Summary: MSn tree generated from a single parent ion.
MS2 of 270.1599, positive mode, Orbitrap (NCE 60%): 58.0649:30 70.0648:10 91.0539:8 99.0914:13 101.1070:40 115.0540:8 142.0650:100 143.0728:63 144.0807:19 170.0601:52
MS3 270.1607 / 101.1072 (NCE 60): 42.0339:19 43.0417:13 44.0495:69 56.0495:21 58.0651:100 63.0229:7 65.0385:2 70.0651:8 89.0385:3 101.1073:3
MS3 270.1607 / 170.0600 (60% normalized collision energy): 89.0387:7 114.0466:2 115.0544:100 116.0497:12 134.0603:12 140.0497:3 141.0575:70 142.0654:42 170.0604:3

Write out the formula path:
C16H20N3O+, minus C11H7NO gives C5H13N2+
C16H20N3O+, minus C5H12N2 gives C11H8NO+
adduct	[M+H]+
formula	C16H19N3O
smiles	CN1CCN(C(=O)Cc2cccc3ncccc23)CC1
